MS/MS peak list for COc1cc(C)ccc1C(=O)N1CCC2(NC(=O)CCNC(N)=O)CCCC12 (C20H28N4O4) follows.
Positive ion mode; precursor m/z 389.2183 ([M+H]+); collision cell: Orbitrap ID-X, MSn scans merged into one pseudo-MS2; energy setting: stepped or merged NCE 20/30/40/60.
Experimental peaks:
**W below 5%** 329.1858 / 50.0151 / 109.0647 / 41.0386
**M 5-30%** 105.0335 / 78.0463 / 51.0229 / 95.0491 / 106.0413 / 77.0385 / 52.0307 / 317.1860 / 63.0229
**S above 30% of base peak** 91.0542 / 149.0596 / 65.0386
